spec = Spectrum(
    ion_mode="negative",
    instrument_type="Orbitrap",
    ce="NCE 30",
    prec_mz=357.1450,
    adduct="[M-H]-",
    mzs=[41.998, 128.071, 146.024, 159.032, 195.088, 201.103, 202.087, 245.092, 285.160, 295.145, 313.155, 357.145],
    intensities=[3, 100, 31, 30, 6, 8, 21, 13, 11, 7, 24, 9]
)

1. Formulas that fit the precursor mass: C22H27ClS (+0.2 ppm), C19H22N2O5 (-1.7 ppm), C25H20F2 (-2.9 ppm), C9H24Cl2N10O (+3.1 ppm); 35 CHNOPSFCl formulas within 5 ppm
2. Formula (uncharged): C19H22N2O5
3. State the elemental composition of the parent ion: C19H21N2O5-
4. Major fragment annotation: 159.032 C9H5NO2-; 146.024 C8H4NO2-; 128.071 C6H10NO2-
5. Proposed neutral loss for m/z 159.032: C10H16NO3
6. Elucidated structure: CC(C)C(C(=O)N1CCC(C)(C(=O)O)C1)N1C(=O)c2ccccc2C1=O
